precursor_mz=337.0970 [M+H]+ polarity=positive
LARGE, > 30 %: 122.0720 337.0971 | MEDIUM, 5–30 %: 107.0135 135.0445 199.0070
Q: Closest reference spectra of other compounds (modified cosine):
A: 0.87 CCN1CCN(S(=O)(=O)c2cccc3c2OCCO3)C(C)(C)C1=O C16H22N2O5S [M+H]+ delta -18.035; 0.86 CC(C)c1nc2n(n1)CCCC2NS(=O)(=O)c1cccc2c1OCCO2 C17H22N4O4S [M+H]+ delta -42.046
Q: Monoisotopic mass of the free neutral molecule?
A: 336.0892
Q: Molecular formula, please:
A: C14H16N4O4S
Q: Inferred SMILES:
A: O=S(=O)(NC1CCCn2ncnc21)c1cccc2c1OCCO2
Q: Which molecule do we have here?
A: N-{5H,6H,7H,8H-[1,2,4]triazolo[1,5-a]pyridin-8-yl}-2,3-dihydro-1,4-benzodioxine-5-sulfonamide
Q: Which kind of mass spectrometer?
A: Bruker timsTOF Pro 2
Q: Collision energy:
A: stepped 20/40/60 eV
Q: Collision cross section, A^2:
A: 171.2
